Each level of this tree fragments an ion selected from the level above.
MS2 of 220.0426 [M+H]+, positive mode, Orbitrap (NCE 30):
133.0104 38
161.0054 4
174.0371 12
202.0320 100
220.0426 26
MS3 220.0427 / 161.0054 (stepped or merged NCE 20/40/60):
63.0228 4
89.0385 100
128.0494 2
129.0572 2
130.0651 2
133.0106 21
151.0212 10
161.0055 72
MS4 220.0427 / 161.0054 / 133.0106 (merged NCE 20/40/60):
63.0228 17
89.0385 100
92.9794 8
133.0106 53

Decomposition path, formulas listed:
C11H10NO2S+, minus C2H5NO gives C9H5OS+, minus CO gives C8H5S+
1. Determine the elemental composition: C11H9NO2S
2. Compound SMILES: Cc1nc(-c2ccccc2)c(C(=O)O)s1
